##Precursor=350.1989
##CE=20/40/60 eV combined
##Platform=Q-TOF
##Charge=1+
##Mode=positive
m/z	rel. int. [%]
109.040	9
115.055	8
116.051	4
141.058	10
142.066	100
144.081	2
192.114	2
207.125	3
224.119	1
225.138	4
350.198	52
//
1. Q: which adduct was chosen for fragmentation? [M+H]+
2. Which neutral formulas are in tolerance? C20H23N5O (+3.9 ppm), C12H24F5N5O (+4.4 ppm), C16H29ClFN3O2 (-4.6 ppm), C17H27N5OS (-5.8 ppm), C14H28FN5O2S (-9.0 ppm); 27 CHNOPSFCl formulas within 10 ppm
3. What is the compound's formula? C20H23N5O
4. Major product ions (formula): 225.138 C15H17N2+; 142.066 C10H8N+; 141.058 C10H7N+; 109.040 C5H5N2O+
5. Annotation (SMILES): c1nn(C)cc1C(=O)NCC1CCCN1Cc1ccc2ncccc2c1
6. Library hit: 1-methyl-N-({1-[(quinolin-6-yl)methyl]pyrrolidin-2-yl}methyl)-1H-pyrazole-4-carboxamide
